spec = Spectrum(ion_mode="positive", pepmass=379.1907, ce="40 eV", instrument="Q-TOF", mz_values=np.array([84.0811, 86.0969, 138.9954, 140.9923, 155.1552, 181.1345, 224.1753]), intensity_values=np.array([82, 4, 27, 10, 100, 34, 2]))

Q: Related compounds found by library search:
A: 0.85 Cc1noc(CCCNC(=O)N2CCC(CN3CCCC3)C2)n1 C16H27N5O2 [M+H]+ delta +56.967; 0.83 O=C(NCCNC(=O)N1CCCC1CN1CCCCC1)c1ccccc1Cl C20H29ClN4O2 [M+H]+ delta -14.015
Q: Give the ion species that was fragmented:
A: [M+H]+
Q: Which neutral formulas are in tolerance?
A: C19H27ClN4O2 (+3.1 ppm), C22H23FN4O (-5.7 ppm), C13H26N6O7 (-7.6 ppm); 75 CHNOPSFCl formulas within 10 ppm
Q: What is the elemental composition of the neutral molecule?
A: C19H27ClN4O2
Q: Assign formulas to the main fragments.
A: 181.1345 C10H17N2O+; 155.1552 C9H19N2+; 84.0811 C5H10N+
Q: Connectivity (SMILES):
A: O=C(NCCNC(=O)c1ccc(Cl)cc1)N1CCC(CN2CCCC2)C1
